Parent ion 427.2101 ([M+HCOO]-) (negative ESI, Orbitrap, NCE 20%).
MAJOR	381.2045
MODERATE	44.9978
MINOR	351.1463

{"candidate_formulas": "C22H29F3O2 (-0.2 ppm), C20H26N6O2 (+0.5 ppm), C17H35FN2O2S2 (-1.3 ppm); 29 CHNOPSFCl formulas within 5 ppm", "formula": "C20H26N6O2", "fragments": "381.2045 C20H25N6O2-", "neutral_losses": "CH2O2 (formic acid from the adduct) to 381.2045", "rdbe": "11", "smiles": "O=C(Nc1cnn(Cc2ccncc2)c1)C1CCCN(C(=O)N2CCCC2)C1"}
